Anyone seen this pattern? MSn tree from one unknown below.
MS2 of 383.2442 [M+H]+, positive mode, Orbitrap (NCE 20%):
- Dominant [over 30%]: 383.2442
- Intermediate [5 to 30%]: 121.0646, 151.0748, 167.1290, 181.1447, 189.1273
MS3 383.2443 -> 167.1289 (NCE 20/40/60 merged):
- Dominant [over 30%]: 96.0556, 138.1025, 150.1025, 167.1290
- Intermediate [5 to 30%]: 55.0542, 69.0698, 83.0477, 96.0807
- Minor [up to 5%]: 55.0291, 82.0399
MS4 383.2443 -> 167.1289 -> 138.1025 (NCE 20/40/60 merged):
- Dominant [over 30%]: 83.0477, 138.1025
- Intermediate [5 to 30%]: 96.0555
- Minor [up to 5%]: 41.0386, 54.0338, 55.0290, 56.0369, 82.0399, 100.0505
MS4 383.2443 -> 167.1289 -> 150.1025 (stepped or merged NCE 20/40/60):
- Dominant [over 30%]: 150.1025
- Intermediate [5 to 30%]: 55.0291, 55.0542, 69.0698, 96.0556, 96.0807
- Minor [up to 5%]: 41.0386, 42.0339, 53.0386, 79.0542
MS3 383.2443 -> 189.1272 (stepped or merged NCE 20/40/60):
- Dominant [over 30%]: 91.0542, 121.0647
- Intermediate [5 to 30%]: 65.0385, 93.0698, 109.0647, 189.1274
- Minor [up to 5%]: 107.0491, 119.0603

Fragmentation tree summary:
C22H31N4O2+ -(C14H16O2)-> C8H15N4+ -(CH3N)-> C7H12N3+
C22H31N4O2+ -(C14H16O2)-> C8H15N4+ -(H3N)-> C8H12N3+
C22H31N4O2+ -(C9H14N4O)-> C13H17O+
Q: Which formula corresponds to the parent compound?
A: C22H30N4O2
Q: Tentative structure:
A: COc1ccccc1C1(C(=O)NCc2nnc3n2CCCCC3)CCCCC1
